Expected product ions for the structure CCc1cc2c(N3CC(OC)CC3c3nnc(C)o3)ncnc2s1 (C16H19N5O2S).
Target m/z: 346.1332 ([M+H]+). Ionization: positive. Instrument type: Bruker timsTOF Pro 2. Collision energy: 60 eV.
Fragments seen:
150.0250 (15, C7H6N2S+), 163.0333 (21, C8H7N2S+), 164.0403 (44, C8H8N2S+), 179.0281 (75), 189.0399 (20), 191.0159 (45), 192.0600 (41, C9H10N3S+), 204.0599 (100, C10H10N3S+), 205.0577 (15), 206.0391 (18, C9H8N3OS+), 215.0521 (41), 230.0756 (55, C12H12N3S+)
